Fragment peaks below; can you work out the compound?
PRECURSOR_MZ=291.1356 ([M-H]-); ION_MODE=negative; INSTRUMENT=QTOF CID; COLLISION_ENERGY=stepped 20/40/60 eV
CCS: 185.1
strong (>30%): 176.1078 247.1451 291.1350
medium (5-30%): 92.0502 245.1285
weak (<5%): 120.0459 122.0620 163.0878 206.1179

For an [M-H]- ion, the uncharged species has mass 291.1356 + 1.0073 = 292.1429 Da.
Of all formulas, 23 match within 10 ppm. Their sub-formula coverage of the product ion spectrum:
C15H20N2O4 +1.9 ppm, 100%
C10H21ClN6O2 +4.9 ppm, 97%
C9H21N6O3P +5.5 ppm, 100%
C8H17FN8O3 +7.2 ppm, 100%
Equal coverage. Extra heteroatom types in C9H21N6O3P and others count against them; C15H20N2O4 stands (+1.9 ppm, RDBE 7).
Given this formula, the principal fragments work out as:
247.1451 C14H19N2O2-, loss of carbon dioxide (CO2)
245.1285 C14H17N2O2-, loss of formic acid (or H2O + CO) (CH2O2)
206.1179 C12H16NO2-, loss of C3H3NO2
176.1078 C11H14NO-, loss of C4H5NO3
92.0502 C6H6N-, loss of C9H13NO4
Structural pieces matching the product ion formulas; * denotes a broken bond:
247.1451 *C(C)NC(=O)c1ccc(NC(=O)CC(C)C)cc1
245.1285 *C(C)NC(=O)c1ccc(NC(=O)CC(C)C)cc1
206.1179 *C(=O)c1ccc(NC(=O)CC(C)C)cc1
176.1078 *c1ccc(NC(=O)CC(C)C)cc1
In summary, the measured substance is CC(C)CC(=O)Nc1ccc(C(=O)NC(C)C(=O)O)cc1, of composition C15H20N2O4.
